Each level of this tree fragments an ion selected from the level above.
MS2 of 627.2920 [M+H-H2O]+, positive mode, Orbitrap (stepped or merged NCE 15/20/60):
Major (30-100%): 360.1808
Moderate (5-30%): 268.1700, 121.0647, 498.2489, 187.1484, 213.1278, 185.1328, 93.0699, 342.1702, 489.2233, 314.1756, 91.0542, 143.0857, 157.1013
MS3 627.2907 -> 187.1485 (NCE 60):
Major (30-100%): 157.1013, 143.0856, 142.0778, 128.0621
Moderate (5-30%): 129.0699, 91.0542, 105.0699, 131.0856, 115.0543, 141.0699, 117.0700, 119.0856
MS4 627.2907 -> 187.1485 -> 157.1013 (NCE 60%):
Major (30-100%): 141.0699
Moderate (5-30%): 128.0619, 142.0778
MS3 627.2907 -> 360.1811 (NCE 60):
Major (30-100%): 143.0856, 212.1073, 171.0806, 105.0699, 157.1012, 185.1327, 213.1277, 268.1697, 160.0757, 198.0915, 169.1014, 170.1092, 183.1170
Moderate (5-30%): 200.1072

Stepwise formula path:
C33H43N2O10+ -(C19H24N2O10)-> C14H19+ -(C2H6)-> C12H13+
C33H43N2O10+ -(C13H17NO5)-> C20H26NO5+
Neutral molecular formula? C33H44N2O11
How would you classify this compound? Pentacarboxylic acids and derivatives
Resolved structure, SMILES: CC=CC=CC=CC(=O)OC1C(NC(CCC(=O)O)C(=O)O)C2=C(C(=O)N(C(CCC(=O)O)C(=O)O)C2)C2(C)CCCC(C)(C)C12
